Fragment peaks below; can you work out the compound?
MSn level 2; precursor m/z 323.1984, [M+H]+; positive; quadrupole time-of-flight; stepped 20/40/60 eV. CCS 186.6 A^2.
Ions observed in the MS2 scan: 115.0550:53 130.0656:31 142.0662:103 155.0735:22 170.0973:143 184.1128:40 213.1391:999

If [M+H]+ is correct, the neutral compound is 323.1984 - 1.0073 = 322.1911 Da.
Even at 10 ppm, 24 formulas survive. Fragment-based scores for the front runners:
C18H22N6 +1.6 ppm, 100%
C15H23FN6O -1.9 ppm, 100%
C10H26N8O2S +3.7 ppm, 87%
C15H26N6S -8.8 ppm, 100%
Fragment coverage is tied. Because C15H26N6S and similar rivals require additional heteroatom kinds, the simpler C18H22N6 is chosen (+1.6 ppm; RDBE 11).
Major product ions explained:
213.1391 C14H17N2+, loss of C4H6N4
184.1128 C13H14N+, loss of C5H9N5
170.0973 C12H12N+, loss of C6H11N5
142.0662 C10H8N+, loss of C8H15N5
115.0550 C9H7+, loss of C9H16N6
Hit: 3-{1-[(1-cyclopropyl-1H-1,2,3,4-tetrazol-5-yl)methyl]piperidin-4-yl}-1H-indole, C18H22N6, c1ccc2c(C3CCN(Cc4nnnn4C4CC4)CC3)c[nH]c2c1
